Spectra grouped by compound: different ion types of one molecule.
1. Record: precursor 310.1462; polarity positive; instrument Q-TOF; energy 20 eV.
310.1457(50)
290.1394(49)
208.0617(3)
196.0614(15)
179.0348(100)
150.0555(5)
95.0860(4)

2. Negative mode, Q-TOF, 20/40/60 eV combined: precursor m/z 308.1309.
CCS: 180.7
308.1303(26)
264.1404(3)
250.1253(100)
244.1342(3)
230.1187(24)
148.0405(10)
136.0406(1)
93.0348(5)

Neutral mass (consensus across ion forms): 309.1389 from 310.1462 as [M+H]+, 309.1382 from 308.1309 as [M-H]-
Formula: C16H20FNO4. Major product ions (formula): from the [M-H]- precursor, 250.1253 C14H17FNO2-; 244.1342 C15H18NO2-; 230.1187 C14H16NO2-; 148.0405 C8H6NO2-; 93.0348 C6H5O-. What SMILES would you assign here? O=C(O)COc1cccc(C(=O)NCC2CCCC(F)C2)c1.
